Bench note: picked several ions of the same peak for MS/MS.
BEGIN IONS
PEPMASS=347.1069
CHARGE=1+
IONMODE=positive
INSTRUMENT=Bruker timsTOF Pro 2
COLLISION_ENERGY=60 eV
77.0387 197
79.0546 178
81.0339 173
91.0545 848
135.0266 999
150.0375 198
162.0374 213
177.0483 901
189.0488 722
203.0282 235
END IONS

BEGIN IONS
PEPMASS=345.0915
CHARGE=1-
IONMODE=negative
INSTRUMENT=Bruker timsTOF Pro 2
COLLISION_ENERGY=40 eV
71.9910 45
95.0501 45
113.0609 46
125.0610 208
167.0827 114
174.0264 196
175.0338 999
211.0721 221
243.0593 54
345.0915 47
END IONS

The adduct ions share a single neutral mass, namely 346.0996 from 347.1069 as [M+H]+; 346.0988 from 345.0915 as [M-H]-.
Formula: C17H18N2O4S
Fragments: from the [M-H]- precursor, 243.0593 C13H11N2OS-, 175.0338 C9H7N2S-, 174.0264 C9H6N2S-, 125.0610 C7H9O2-, 113.0609 C6H9O2-
Smiles: O=C(O)CCC1CC(C(=O)Nc2nc(-c3ccccc3)cs2)CO1
